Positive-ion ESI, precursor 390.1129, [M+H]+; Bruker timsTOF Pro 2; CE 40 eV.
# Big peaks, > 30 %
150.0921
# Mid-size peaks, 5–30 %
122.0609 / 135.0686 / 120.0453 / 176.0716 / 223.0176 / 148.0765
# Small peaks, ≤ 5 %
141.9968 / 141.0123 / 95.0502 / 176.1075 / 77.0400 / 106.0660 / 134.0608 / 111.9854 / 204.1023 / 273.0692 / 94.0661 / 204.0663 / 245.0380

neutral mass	389.1045
fragments	176.0716 C10H10NO2+; 150.0921 C9H12NO+; 148.0765 C9H10NO+; 141.9968 C5H4NO2S+; 141.0123 C5H5N2OS+; 135.0686 C8H9NO+; 122.0609 C7H8NO+; 120.0453 C7H6NO+
diagnostic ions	77.0400 = phenyl
formula	C18H19N3O5S
smiles	O=C(O)c1csc(CNC(=O)C2CC(=O)N(c3ccccc3OCC)C2)n1
name	2-({[1-(2-ethoxyphenyl)-5-oxopyrrolidin-3-yl]formamido}methyl)-1,3-thiazole-4-carboxylic acid
